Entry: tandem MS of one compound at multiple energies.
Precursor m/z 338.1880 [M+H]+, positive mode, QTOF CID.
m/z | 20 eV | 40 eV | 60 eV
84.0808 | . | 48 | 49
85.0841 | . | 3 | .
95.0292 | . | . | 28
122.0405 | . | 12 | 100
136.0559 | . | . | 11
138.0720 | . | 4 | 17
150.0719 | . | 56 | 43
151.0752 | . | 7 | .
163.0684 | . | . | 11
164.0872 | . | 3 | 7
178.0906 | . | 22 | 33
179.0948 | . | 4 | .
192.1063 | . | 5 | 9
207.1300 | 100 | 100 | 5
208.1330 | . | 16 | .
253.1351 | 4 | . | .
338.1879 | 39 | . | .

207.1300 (C12H16FN2+) dominates at low energy and 122.0405 (C7H5FN+) at high energy.
{"formula": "C17H24FN3O3", "smiles": "CC(C(=O)N(C)C(C)C(=O)O)N1CCN(c2ccc(F)cc2)CC1"}
